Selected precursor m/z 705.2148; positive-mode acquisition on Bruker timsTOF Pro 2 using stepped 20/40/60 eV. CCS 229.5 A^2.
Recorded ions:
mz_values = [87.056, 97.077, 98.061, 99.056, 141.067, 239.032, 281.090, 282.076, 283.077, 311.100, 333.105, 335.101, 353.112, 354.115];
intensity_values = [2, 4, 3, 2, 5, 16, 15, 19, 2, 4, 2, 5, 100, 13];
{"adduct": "[2M+H]+", "formula": "C17H15F3N2O3", "smiles": "O=C1CCN(C(=O)c2ccc(-c3cccc(C(F)(F)F)c3)o2)CCN1"}
